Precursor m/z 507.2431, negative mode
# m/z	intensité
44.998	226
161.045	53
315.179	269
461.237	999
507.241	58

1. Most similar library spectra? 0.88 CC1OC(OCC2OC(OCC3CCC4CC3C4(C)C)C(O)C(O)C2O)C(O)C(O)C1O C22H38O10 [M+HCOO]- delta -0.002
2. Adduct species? [M+HCOO]-
3. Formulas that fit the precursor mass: C19H38N6O3S2 (+0.5 ppm), C29H35ClN2O (+2.4 ppm), C22H38O10 (-3.5 ppm), C17H29F3N10O2 (+4.7 ppm); 76 CHNOPSFCl formulas within 5 ppm
4. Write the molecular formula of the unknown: C22H38O10
5. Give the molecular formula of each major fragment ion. 461.237 C22H37O10-; 315.179 C16H27O6-; 161.045 C6H9O5-; 44.998 CHO2-
6. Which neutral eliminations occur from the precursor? CH2O2 (formic acid from the adduct) to 461.237
7. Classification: Organooxygen compounds / Carbohydrates and carbohydrate conjugates
8. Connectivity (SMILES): CC1=CCC(C(C)(C)OC2OC(COC3OC(C)C(O)C(O)C3O)C(O)C(O)C2O)CC1
9. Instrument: Orbitrap ID-X
10. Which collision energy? NCE 20
